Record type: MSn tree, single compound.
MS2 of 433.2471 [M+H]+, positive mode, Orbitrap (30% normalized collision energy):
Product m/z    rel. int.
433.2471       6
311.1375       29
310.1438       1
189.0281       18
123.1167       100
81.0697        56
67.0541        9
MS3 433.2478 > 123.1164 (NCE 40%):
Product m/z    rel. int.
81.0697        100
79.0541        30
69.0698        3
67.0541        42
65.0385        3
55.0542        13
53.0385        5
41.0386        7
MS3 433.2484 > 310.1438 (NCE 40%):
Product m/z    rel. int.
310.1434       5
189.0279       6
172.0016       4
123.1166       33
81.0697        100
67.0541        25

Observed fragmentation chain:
C22H33F4N2O2+ -(C13H18F4N2O2)-> C9H15+
Q: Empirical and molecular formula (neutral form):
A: C22H32F4N2O2
Q: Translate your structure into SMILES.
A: C1CC2CC1C(C(C)NC(=O)C(F)(F)C(F)(F)C(=O)NC(C)C1CC3CCC1C3)C2
Q: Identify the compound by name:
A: N,N'-bis[1-(bicyclo[2.2.1]hept-2-yl)ethyl]-2,2,3,3-tetrafluorobutanediamide
